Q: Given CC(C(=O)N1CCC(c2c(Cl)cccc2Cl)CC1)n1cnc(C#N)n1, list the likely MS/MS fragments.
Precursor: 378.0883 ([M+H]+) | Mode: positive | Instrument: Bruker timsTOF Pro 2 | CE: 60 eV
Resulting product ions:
# intense [>30%]
158.9767 [C7H5Cl2+] 143.0860 [C11H11+] 142.0777 [C11H10+] 129.0703 [C10H9+] 150.0235 [C9H7Cl+] 163.0318 [C10H8Cl+] 164.0393 [C10H9Cl+] 84.0806 [C5H10N+] 256.0648 [C13H16Cl2N+] 128.0628 [C10H8+]
# moderate [5-30%]
115.0547 [C9H7+]
CCS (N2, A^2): 192.1
